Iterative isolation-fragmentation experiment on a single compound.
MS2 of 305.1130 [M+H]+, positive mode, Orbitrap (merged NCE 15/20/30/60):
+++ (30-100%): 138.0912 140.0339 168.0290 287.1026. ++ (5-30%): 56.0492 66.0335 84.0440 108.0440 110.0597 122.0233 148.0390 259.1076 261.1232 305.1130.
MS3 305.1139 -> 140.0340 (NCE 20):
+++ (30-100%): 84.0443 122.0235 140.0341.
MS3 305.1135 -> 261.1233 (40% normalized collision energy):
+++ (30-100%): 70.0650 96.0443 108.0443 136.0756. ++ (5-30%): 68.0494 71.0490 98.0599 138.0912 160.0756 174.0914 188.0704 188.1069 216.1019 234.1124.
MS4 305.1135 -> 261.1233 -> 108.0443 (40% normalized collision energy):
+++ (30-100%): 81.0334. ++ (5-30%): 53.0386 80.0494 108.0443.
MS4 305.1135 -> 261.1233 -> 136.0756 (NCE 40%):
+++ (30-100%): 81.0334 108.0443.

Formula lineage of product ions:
C15H17N2O5+ -(C9H11NO2)-> C6H6NO3+
C15H17N2O5+ -(CO2)-> C14H17N2O3+ -(C8H11NO2)-> C6H6NO+
C15H17N2O5+ -(CO2)-> C14H17N2O3+ -(C6H7NO2)-> C8H10NO+
Elemental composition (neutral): C15H16N2O5
Structure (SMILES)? O(CC)c1ccc(NC(=O)CCc2ocnc2C(=O)O)cc1
